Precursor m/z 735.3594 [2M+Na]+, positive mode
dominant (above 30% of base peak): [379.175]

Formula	C19H24N4O3
Fragments	379.175 C19H24N4NaO3+
Instrument	Bruker timsTOF Pro 2
Collision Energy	20/40/60 eV combined
Ccs	262.7
